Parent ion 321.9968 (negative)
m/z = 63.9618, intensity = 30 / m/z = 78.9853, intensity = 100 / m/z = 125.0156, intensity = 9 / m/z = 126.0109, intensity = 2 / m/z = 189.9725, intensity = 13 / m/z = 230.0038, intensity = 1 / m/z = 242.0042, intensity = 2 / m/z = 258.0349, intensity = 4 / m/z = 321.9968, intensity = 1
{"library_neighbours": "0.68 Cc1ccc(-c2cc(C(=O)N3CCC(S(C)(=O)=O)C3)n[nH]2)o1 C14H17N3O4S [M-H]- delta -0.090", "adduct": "[M-H]-", "neutral_mass": "323.0053", "candidate_formulas": "C10H9ClF2N3O3P (+0.8 ppm), C11H14ClNO4S2 (-3.7 ppm), C11H5N3O9 (+4.6 ppm); 41 CHNOPSFCl formulas within 5 ppm", "formula": "C11H14ClNO4S2", "fragments": "258.0349 C11H13ClNO2S-, 78.9853 CH3O2S-, 63.9618 O2S-", "rdbe": "5", "smiles": "CC1(NS(=O)(=O)c2ccc(Cl)cc2)CCS(=O)(=O)C1", "instrument": "Orbitrap ID-X", "collision_energy": "NCE 45%"}
